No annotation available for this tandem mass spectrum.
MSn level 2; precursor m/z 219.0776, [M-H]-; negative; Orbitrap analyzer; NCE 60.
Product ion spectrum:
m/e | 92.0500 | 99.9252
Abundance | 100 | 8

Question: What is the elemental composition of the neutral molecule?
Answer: C11H12N2O3
Question: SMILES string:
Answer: O=C(Nc1ccc(C(=O)O)cc1)NC1CC1
